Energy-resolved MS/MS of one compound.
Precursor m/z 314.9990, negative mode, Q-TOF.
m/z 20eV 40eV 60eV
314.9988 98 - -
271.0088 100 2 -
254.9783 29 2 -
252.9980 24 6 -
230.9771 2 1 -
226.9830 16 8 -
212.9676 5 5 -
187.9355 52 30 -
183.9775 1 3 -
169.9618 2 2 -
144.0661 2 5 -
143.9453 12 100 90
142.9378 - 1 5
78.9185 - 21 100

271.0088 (C10H12BrN2O2-) is most intense at low collision energy but is overtaken by 78.9185 (Br-) at high collision energy.
1. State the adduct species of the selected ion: [M-H]-
2. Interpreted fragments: 271.0088 C10H12BrN2O2-, 254.9783 C9H8BrN2O2-, 252.9980 C10H10BrN2O-, 226.9830 C8H8BrN2O-, 143.9453 C4H3BrN-, 78.9185 Br-
3. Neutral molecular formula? C11H13BrN2O4
4. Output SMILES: O=C(O)CC1CN(C(=O)c2cc(Br)c[nH]2)CCO1
